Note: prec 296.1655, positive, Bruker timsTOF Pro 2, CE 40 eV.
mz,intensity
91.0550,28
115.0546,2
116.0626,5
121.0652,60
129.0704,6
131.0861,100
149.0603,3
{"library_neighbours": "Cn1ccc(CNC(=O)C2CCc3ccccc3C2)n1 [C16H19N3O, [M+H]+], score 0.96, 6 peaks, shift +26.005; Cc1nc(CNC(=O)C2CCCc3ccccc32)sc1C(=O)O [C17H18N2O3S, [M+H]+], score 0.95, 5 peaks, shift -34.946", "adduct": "[M+H]+", "candidate_formulas": "C10H23FN5O2P (+3.0 ppm), C19H21NO2 (+3.4 ppm), C14H21F4NO (+7.8 ppm); 17 CHNOPSFCl formulas within 10 ppm", "formula": "C19H21NO2", "fragments": "131.0861 C10H11+, 129.0704 C10H9+, 121.0652 C8H9O+, 116.0626 C9H8+, 91.0550 C7H7+", "groups": "amide, methoxy, benzene ring", "smiles": "COc1cccc(CC(=O)NC2CCCc3ccccc32)c1"}
